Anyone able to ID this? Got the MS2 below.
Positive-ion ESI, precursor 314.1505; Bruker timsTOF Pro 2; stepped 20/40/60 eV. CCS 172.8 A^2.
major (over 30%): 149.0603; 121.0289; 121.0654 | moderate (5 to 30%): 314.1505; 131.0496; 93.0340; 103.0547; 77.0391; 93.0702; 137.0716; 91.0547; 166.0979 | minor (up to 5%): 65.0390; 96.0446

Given [M+H]+, one obtains M = 314.1505 - 1.0073 = 313.1432 Da.
Note: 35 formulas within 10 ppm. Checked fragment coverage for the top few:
C10H19N9OS -0.3 ppm, 100%
C14H20FN3O4 -1.8 ppm, 100%
C17H19N3O3 +1.9 ppm, 100%
Candidate C17H19N3O3 preferred (+1.9 ppm, RDBE 10); candidates such as C10H19N9OS achieve the same coverage only with more heteroatom kinds.
What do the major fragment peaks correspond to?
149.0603 C9H9O2+, loss of C8H11N3O
137.0716 C7H9N2O+, loss of C10H11NO2
131.0496 C9H7O+, loss of C8H13N3O2
121.0654 C8H9O+, loss of C9H11N3O2
121.0289 C7H5O2+, loss of C10H15N3O
103.0547 C8H7+, loss of C9H13N3O3
93.0702 C7H9+, loss of C10H11N3O3
93.0340 C6H5O+, loss of C11H15N3O2
77.0391 C6H5+, loss of C11H15N3O3; phenyl
Fragment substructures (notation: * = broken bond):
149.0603 *C(=O)c1ccccc1OCC
121.0654 *c1ccccc1OCC
121.0289 *Oc1ccccc1C(*)=O
93.0340 *Oc1ccccc1*
All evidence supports C17H19N3O3 with the connectivity c1cccc(C(=O)N2CCc3c(ncn(C)c3=O)C2)c1OCC.
